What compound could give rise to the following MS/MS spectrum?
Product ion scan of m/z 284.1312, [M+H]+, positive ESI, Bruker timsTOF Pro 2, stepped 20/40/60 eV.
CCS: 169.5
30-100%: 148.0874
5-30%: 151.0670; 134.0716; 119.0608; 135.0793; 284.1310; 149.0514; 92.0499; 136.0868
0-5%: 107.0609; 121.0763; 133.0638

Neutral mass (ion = [M+H]+): 284.1312 - 1.0073 = 283.1239 Da.
Entry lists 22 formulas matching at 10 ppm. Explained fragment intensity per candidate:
C12H15F2N5O -1.9 ppm, 97%
C15H14FN5 +2.1 ppm, 97%
C14H19ClFN3 -4.3 ppm, 97%
C10H17N7OS +8.5 ppm, 84%
C12H18FN5S -9.8 ppm, 97%
Result: C15H14FN5 (+2.1 ppm, RDBE 11). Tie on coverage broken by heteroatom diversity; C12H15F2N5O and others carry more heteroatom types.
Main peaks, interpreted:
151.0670 C8H8FN2+, loss of C7H7N3
149.0514 C8H6FN2+, loss of C7H9N3
148.0874 C8H10N3+, loss of C7H5FN2
136.0868 C7H10N3+, loss of C8H5FN2
135.0793 C7H9N3+, loss of C8H6FN2
134.0716 C7H8N3+, loss of C8H7FN2
119.0608 C7H7N2+, loss of C8H8FN3
107.0609 C6H7N2+, loss of C9H8FN3
92.0499 C6H6N+, loss of C9H9FN4
Proposed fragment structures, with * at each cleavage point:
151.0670 *Cc1nc2c(F)cccc2[nH]1
149.0514 *Cc1nc2c(F)cccc2[nH]1
148.0874 *CN1CCc2cncnc2C1
136.0868 *N1CCc2cncnc2C1
Identified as Fc1cccc2[nH]c(CN3CCc4cncnc4C3)nc12 (molecular formula C15H14FN5).
